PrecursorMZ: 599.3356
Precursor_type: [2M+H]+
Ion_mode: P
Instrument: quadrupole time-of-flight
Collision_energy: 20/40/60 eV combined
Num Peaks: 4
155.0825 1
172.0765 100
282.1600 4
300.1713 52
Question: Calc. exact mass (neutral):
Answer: 299.1634
Question: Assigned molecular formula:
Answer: C17H21N3O2
Question: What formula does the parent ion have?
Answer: C34H43N6O4+
Question: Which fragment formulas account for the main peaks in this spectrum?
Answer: 300.1713 C17H22N3O2+; 282.1600 C17H20N3O+; 172.0765 C11H10NO+
Question: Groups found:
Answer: amide; lactam; benzene ring; indole
Question: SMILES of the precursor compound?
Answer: CCn1cc(C(=O)NCC2CCCC(=O)N2)c2ccccc21
